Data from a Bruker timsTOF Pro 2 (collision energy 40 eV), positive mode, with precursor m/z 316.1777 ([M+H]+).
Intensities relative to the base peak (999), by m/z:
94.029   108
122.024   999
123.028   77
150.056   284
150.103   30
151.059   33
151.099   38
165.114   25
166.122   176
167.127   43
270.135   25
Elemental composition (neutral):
C16H21N5O2
Structure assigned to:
N-{[2-(dimethylamino)-6-methylpyrimidin-4-yl]methyl}-6-ethoxypyridine-3-carboxamide
Structure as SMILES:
CCOc1ccc(C(=O)NCc2cc(C)nc(N(C)C)n2)cn1
